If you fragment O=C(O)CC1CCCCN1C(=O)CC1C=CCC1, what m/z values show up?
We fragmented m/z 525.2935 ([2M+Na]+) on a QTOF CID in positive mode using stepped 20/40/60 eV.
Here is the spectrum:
[148.075, 0.02],
[149.057, 0.04],
[191.068, 0.11],
[274.141, 1.00]
